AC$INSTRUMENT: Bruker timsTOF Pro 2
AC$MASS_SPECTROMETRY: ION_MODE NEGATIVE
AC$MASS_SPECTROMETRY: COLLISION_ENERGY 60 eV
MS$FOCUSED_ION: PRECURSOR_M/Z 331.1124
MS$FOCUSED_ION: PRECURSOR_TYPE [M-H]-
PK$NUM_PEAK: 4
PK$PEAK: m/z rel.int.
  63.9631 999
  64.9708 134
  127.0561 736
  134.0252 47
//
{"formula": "C17H20N2O3S", "smiles": "CC(NC(=O)N1CCS(=O)(=O)CC1)c1cccc2ccccc12"}
